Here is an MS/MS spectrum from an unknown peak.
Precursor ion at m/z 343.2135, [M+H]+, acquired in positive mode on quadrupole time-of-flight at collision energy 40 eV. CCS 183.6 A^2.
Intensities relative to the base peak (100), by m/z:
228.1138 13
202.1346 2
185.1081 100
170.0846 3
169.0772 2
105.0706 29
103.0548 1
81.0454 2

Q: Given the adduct [M+H]+, what is the neutral mass? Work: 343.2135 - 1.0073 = 342.2062 Da.
Of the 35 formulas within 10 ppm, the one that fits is C19H26N4O2 (+1.9 ppm, RDBE 9).
Fragment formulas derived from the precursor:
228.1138 C13H14N3O+, loss of C6H13NO
185.1081 C12H13N2+, loss of C7H14N2O2
170.0846 C11H10N2+, loss of C8H17N2O2
105.0706 C8H9+, loss of C11H18N4O2
These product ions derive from N(C(=O)NCc1nccn1CCc1ccccc1)C1CCCCC1O, molecular formula C19H26N4O2.
Remember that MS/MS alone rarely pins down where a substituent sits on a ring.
